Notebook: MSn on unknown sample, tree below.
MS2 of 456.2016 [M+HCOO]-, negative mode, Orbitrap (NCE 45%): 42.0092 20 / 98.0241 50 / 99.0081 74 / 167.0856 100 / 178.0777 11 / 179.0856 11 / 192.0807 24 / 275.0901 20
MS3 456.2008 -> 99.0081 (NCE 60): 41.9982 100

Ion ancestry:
C25H30NO7- -(C21H27NO4)-> C4H3O3-
Formula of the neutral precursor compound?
C24H29NO5
Based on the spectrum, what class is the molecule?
Biphenyls and derivatives
Name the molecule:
Sacubitril
Resolved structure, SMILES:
CCOC(=O)C(C)CC(Cc1ccc(-c2ccccc2)cc1)NC(=O)CCC(=O)O
